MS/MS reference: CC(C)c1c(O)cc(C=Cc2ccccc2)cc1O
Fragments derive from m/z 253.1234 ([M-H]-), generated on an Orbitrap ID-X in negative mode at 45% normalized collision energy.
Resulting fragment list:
83.050 100 C5H7O-
169.065 12
209.132 14 C16H17-
211.076 31 C14H11O2-
253.123 18 C17H17O2-
